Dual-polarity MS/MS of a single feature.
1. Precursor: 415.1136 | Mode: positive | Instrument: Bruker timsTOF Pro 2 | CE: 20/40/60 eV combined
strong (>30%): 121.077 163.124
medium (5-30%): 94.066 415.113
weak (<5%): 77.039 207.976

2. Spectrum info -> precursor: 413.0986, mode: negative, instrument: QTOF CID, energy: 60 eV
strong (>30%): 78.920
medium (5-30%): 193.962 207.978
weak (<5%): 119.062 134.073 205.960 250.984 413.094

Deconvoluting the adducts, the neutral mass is 414.1063 from 415.1136 as [M+H]+; 414.1059 from 413.0986 as [M-H]-.
Based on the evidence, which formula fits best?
C20H23BrN4O
Which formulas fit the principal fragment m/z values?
from the [M+H]+ precursor, 163.124 C10H15N2+; 121.077 C7H9N2+; 94.066 C6H8N+
Proposed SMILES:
CC(C)n1cc2c(n1)C(NC(=O)Cc1c[nH]c3cc(Br)ccc13)CCC2
